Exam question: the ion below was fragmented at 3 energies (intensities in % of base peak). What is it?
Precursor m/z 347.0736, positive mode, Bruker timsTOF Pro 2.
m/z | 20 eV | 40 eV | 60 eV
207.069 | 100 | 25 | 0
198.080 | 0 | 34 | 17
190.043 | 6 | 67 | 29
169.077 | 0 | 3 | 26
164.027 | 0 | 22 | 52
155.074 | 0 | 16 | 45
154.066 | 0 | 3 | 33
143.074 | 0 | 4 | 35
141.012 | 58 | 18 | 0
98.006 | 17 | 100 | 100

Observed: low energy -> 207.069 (C11H12ClN2+) base peak; high energy -> 98.006 (C4H4NS+) base peak.
1. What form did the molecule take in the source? [M+H]+
2. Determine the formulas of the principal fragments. 207.069 C11H12ClN2+; 164.027 C7H6N3S+; 155.074 C11H9N+; 154.066 C11H8N+; 143.074 C10H9N+; 141.012 C5H5N2OS+; 98.006 C4H4NS+
3. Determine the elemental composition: C16H15ClN4OS
4. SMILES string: O=C(NCc1cscn1)N1CCn2c(cc3c(Cl)cccc32)C1
